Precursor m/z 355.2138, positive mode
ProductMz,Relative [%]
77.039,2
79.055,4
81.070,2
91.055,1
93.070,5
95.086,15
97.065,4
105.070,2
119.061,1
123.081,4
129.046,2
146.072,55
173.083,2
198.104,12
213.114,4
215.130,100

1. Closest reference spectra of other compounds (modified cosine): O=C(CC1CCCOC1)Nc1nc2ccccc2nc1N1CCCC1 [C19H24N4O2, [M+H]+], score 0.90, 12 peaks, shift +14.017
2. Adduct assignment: [M+H]+
3. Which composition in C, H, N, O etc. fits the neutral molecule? C20H26N4O2
4. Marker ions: 77.039 = phenyl
5. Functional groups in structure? amide; benzene ring; pyrrolidine
6. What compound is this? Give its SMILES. O=C(CCC1CCOCC1)Nc1nc2ccccc2nc1N1CCCC1
7. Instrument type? Bruker timsTOF Pro 2
8. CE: 40 eV
9. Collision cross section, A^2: 194.2
